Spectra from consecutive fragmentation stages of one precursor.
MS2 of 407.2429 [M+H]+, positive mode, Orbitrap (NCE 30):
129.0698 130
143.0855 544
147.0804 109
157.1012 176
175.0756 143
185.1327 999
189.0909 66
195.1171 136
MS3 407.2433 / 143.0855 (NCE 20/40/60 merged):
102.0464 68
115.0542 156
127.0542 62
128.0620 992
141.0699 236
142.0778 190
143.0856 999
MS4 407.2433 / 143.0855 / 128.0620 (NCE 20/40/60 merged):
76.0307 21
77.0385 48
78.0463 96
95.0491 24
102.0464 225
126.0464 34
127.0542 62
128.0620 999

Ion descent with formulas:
C23H35O6+, minus C12H24O6 gives C11H11+, minus CH3 gives C10H8+
Neutral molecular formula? C23H34O6
What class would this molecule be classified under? Prenol lipids / Terpene lactones
What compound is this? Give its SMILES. C=C1C(=O)OC2CC(C)=C(C(C)CCCOC(C)=O)C(OC(=O)CC(C)CC)C12
